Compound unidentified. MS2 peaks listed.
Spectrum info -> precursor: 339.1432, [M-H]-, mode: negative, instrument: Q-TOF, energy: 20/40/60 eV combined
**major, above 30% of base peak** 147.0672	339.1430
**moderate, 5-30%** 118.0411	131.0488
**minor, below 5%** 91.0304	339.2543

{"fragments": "147.0672 C7H7N4-, 118.0411 C6H4N3-", "formula": "C16H19F3N4O", "smiles": "O=C(CC1CCC(C(F)(F)F)CC1)NCc1nc2cccnc2[nH]1"}
